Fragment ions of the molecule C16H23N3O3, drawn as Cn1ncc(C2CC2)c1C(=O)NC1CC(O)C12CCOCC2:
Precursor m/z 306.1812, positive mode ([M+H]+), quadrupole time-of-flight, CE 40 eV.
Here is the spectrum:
- 30-100%: 121.077; 123.093; 192.114
- 5-30%: 149.072; 94.066; 95.061; 80.051; 166.098
CCS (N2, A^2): 176.8
